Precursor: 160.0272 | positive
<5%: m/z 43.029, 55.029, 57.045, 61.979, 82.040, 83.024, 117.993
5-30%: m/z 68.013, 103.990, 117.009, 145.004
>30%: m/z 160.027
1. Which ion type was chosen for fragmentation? [M+H]+
2. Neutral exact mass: 159.0199
3. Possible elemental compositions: C5H6ClN3O (-0.1 ppm), C4H6N3O2P (+1.0 ppm)
4. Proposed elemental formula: C5H6ClN3O
5. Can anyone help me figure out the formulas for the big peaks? 145.004 C4H4ClN3O+; 117.009 C3H4ClN3+
6. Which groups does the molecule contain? methoxy, aryl chloride
7. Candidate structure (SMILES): COc1cc(Cl)nnc1N
8. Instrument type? Orbitrap ID-X
9. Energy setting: NCE 20/45/60 merged
